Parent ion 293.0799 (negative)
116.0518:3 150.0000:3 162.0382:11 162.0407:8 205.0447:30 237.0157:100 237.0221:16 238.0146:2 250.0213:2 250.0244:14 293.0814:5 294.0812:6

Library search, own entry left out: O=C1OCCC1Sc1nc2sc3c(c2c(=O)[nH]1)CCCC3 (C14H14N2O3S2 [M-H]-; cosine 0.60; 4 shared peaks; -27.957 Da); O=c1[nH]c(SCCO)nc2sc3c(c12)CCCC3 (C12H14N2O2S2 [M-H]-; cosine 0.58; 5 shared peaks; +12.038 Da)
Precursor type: [M-H]-
Formula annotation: C14H18N2OS2
Determine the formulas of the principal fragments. 250.0244 C11H10N2OS2-; 237.0157 C10H9N2OS2-; 205.0447 C10H9N2OS-
What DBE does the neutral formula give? 7
SMILES: C1CCc2sc3nc(SCC(C)C)[nH]c(=O)c3c2C1
Instrument: Bruker timsTOF Pro 2
Collision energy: 40 eV
CCS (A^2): 172.7
